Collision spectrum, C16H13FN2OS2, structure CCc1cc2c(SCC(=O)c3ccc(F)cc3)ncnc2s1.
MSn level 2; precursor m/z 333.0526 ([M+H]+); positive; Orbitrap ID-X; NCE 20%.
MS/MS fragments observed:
123.0236 17
333.0526 100
